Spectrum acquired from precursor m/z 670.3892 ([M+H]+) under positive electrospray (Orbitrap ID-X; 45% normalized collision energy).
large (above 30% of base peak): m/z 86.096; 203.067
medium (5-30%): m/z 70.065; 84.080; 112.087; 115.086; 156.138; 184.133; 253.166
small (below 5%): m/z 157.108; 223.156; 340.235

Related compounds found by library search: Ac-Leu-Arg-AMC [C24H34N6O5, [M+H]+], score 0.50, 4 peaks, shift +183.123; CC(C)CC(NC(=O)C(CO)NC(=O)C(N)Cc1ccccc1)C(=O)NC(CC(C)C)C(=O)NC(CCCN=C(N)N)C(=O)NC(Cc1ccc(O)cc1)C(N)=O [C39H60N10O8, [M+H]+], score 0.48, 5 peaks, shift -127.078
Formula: C35H49F2N7O4
Give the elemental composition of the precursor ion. C35H50F2N7O4+
Give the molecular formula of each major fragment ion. 203.067 C13H9F2+, 156.138 C9H18NO+, 86.096 C5H12N+
Identify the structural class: Carboxylic acids and derivatives / Amino acids, peptides, and analogues
Elucidated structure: CC(C)C(=O)NC(CC)(CC)C(=O)NC(CCCN=C(N)N)C(=O)NC1(C(=O)NC(c2ccc(F)cc2)c2ccc(F)cc2)CCCC1
